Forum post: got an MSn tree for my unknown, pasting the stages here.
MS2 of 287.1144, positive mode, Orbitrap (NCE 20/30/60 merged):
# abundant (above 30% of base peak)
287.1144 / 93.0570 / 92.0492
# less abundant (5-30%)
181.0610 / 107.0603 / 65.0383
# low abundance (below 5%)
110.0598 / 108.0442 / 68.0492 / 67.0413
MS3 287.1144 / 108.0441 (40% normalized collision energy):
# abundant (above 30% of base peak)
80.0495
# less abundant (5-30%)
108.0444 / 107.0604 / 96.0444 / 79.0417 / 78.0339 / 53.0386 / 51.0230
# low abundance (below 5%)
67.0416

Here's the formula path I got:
C14H15N4O3+, minus C8H9N3O2 gives C6H6NO+
1. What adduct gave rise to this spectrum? [M+H]+
2. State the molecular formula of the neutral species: C14H14N4O3
3. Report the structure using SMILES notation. O=C(NOCc1cccnc1)c1cc(=O)[nH]c(C2CC2)n1
